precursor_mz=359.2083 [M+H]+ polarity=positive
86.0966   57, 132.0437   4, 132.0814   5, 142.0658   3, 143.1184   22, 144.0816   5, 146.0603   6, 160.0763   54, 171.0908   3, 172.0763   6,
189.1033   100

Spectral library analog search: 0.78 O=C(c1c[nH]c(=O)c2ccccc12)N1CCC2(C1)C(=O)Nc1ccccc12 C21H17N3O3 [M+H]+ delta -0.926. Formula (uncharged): C19H26N4O3. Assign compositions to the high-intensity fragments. 189.1033 C11H13N2O+, 160.0763 C10H10NO+, 86.0966 C5H12N+. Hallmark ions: 86.0966 = leucine/isoleucine immonium. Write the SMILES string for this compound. CC(C)CC(NC(=O)CN)C(=O)N1CCC2(C1)C(=O)Nc1ccccc12. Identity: 2-amino-N-[(2S)-4-methyl-1-oxo-1-{2-oxo-1,2-dihydrospiro[indole-3,3'-pyrrolidin]-1'-yl}pentan-2-yl]acetamide. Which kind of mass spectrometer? Bruker timsTOF Pro 2. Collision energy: 40 eV. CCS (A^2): 188.1.
